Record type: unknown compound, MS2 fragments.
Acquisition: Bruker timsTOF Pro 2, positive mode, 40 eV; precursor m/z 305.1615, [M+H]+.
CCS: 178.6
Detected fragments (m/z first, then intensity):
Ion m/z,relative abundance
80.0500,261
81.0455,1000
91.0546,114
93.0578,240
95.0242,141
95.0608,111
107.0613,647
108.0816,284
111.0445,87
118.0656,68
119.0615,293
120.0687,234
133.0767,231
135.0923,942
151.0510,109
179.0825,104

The [M+H]+ assignment implies a neutral mass of 305.1615 - 1.0073 = 304.1542 Da.
We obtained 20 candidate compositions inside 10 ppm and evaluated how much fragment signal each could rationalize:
C15H20N4O3 +2.2 ppm, 100%
C9H21N8O2P +5.6 ppm, 100%
C13H17FN8 -5.9 ppm, 91%
C15H20F4N2 -6.7 ppm, 91%
C10H18F2N8O -9.7 ppm, 96%
Equal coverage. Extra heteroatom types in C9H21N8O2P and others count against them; C15H20N4O3 stands (+2.2 ppm, RDBE 8).
The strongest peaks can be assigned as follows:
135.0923 C8H11N2+, loss of C7H10N2O3
133.0767 C8H9N2+, loss of C7H12N2O3
120.0687 C7H8N2+, loss of C8H13N2O3
119.0615 C7H7N2+, loss of C8H14N2O3
108.0816 C7H10N+, loss of C8H11N3O3
107.0613 C6H7N2+, loss of C9H14N2O3
93.0578 C6H7N+, loss of C9H14N3O3
81.0455 C4H5N2+, loss of C11H16N2O3
80.0500 C5H6N+, loss of C10H15N3O3
Annotation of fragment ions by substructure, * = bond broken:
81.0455 *C(*)c1cn[nH]c1
Annotated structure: 3-cyclopropyl-1-[(2R,3R)-2-(1H-pyrazol-4-yl)oxane-3-carbonyl]imidazolidin-4-one (C15H20N4O3), [nH]1cc(C2OCCCC2C(=O)N2CC(=O)N(C3CC3)C2)cn1
